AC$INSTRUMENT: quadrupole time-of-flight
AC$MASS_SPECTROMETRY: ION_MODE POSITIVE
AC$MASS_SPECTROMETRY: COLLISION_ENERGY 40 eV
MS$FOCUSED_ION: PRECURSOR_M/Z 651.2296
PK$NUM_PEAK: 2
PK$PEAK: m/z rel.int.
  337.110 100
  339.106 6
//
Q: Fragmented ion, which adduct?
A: [2M+Na]+
Q: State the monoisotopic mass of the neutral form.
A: 314.1197
Q: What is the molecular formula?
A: C15H20ClFN2O2
